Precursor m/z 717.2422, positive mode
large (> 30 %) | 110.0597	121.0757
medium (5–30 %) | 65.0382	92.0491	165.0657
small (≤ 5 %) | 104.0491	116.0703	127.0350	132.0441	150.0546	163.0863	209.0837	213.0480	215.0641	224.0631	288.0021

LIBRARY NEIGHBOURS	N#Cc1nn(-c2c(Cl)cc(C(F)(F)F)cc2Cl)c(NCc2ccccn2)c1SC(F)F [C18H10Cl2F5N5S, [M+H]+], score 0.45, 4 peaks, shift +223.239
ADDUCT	[M]+
FORMULA	C35H35F2N8O5S+
FRAGMENTS	224.0631 C10H8F2N3O+, 165.0657 C8H9N2O2+, 121.0757 C7H9N2+, 110.0597 C6H8NO+, 92.0491 C6H6N+
SMILES	CNCC(=O)OCc1cccnc1N(C)C(=O)OC(C)[n+]1cnn(CC(O)(c2cc(F)ccc2F)C(C)c2nc(-c3ccc(C#N)cc3)cs2)c1
NAME	Isavuconazonium
INSTRUMENT	Orbitrap ID-X
COLLISION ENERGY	60% (normalized)
